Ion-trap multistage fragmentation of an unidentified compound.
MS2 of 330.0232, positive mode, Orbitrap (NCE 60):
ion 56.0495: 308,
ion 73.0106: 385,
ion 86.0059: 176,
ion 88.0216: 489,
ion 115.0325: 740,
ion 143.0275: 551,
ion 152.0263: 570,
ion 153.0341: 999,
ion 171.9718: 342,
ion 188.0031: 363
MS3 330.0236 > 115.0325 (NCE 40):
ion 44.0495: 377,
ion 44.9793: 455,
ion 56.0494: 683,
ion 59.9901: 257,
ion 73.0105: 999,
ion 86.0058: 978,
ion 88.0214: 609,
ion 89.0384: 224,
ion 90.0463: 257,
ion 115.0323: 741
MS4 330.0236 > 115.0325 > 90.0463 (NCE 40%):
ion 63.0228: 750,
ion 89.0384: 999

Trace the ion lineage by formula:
C13H14Cl2N3OS+ -(C9H7Cl2NO)-> C4H7N2S+
PRECURSOR_TYPE: [M+H]+
Determine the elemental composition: C13H13Cl2N3OS
Give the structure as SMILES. O=C1CSC(N2CCN(c3ccc(Cl)c(Cl)c3)CC2)=N1
